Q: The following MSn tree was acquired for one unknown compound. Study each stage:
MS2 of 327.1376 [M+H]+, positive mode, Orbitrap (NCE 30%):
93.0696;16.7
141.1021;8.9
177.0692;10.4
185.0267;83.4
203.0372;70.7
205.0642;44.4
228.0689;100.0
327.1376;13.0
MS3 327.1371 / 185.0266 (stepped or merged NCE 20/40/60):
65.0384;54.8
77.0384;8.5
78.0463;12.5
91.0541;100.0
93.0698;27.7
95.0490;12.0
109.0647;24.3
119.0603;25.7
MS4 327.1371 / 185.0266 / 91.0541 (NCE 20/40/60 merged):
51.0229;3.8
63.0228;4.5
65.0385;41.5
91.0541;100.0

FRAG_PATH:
C15H23N2O4S+, minus C7H14N2O gives C8H9O3S+, minus CH2O3S gives C7H7+
Determine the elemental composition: C15H22N2O4S
Any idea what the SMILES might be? COc1ccc(C)cc1S(=O)(=O)N(C)CC(=O)N1CCCC1
